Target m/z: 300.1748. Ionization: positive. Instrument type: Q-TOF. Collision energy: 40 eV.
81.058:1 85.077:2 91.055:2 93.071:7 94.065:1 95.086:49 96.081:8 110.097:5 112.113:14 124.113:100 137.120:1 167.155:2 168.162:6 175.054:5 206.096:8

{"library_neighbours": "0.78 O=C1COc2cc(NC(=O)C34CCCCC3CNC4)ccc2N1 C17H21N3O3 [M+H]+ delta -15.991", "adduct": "[M+H]+", "formula": "C14H25N3O2S", "smiles": "N1(S(=O)(=O)CCCC#N)CCN(C)C2(CCCCC2)C1", "name": "4-({1-methyl-1,4-diazaspiro[5.5]undecan-4-yl}sulfonyl)butanenitrile"}
